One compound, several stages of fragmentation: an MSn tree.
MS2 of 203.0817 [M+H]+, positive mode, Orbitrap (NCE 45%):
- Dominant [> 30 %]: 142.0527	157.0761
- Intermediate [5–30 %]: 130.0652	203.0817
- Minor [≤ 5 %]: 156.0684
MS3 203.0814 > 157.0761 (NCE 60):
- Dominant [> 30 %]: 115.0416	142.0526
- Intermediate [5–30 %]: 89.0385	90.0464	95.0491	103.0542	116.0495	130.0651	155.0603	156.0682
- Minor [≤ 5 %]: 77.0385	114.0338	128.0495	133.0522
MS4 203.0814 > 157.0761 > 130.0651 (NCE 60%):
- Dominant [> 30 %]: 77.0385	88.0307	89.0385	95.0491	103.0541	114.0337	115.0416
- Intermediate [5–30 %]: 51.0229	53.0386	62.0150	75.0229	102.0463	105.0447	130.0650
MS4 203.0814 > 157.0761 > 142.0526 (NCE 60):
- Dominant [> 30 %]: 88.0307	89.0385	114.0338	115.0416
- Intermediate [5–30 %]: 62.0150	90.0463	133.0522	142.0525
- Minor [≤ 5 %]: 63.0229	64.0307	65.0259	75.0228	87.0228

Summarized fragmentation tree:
C11H11N2O2+ -(CH2O2)-> C10H9N2+ -(CHN)-> C9H8N+
C11H11N2O2+ -(CH2O2)-> C10H9N2+ -(CH3)-> C9H6N2+
Question: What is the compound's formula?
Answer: C11H10N2O2
Question: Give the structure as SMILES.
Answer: Cn1cc(-c2ccccc2)nc1C(=O)O
Question: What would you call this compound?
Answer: 1-methyl-4-phenyl-1H-Imidazole-2-carboxylic acid
